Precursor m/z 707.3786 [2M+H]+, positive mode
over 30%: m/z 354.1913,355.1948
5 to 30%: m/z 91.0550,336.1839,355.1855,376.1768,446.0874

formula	C19H23N5O2
fragments	354.1913 C19H24N5O2+; 336.1839 C19H22N5O+; 91.0550 C7H7+
smiles	Cn1ccnc1-c1noc(CC2(O)CCCN(Cc3ccccc3)C2)n1
instrument	Bruker timsTOF Pro 2
collision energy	40 eV
ccs	244.4
